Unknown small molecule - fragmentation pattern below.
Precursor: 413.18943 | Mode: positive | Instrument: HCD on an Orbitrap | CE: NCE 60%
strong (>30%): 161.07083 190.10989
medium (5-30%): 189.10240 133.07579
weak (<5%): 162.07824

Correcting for [M+H]+, the parent compound comes out at 413.18943 - 1.0073 = 412.1822 Da.
Elemental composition C23H28N2O3S (+0.2 ppm, RDBE 11), picked from 63 formulas within 5 ppm.
Peak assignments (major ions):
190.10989 C11H14N2O+, loss of C12H15O2S
189.10240 C11H13N2O+, loss of C12H16O2S
162.07824 C9H10N2O+, loss of C14H19O2S
161.07083 C9H9N2O+, loss of C14H20O2S
133.07579 C8H9N2+, loss of C15H20O3S
Proposed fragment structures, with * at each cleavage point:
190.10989 *Nc1ccc2c(c1)CCC(=O)N2CC
189.10240 *Nc1ccc2c(c1)CCC(=O)N2CC
162.07824 *Nc1ccc2c(c1)CCC(=O)N2*
161.07083 *Nc1ccc2c(c1)CCC(=O)N2*
Thus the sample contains 4-CYCLOHEXYL-N-(1-ETHYL-2-OXO-1,2,3,4-TETRAHYDROQUINOLIN-6-YL)BENZENE-1-SULFONAMIDE (C23H28N2O3S), drawn as CCN1C(=O)CCc2cc(NS(=O)(=O)c3ccc(C4CCCCC4)cc3)ccc21.
